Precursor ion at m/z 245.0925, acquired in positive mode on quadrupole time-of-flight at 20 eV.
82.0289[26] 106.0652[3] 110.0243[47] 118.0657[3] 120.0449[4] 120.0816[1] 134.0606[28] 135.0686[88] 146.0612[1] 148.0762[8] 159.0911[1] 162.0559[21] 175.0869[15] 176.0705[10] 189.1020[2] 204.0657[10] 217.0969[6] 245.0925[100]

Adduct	[M+H]+
Formula	C13H12N2O3
Precursor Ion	C13H13N2O3+
Smiles	Cc1cc(C(=O)N2CCOc3ccccc32)on1
